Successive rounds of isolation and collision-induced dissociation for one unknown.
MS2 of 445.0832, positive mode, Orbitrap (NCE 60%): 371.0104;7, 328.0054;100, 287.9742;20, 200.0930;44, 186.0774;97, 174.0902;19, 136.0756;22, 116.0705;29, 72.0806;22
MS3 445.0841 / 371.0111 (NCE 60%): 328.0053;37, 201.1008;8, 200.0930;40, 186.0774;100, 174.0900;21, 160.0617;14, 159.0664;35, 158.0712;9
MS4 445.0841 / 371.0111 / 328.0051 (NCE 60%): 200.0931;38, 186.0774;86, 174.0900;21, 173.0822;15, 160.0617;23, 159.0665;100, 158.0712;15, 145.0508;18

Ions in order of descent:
C15H22IN6O2+, minus C4H10O gives C11H12IN6O+, minus CHNO gives C10H11IN5+
{"adduct": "[M+H]+", "formula": "C15H21IN6O2", "smiles": "COC(=O)NC(C)CNc1nccc(-c2cn(C(C)C)nc2I)n1"}
